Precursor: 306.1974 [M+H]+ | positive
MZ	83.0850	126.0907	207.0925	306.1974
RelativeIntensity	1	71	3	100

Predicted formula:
C17H24FN3O
Fragment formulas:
126.0907 C7H12NO+
Candidate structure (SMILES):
CC1CCN(C(=O)N2CCN(c3ccc(F)cc3)CC2)CC1
Which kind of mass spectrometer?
Orbitrap ID-X
Energy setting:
NCE 15
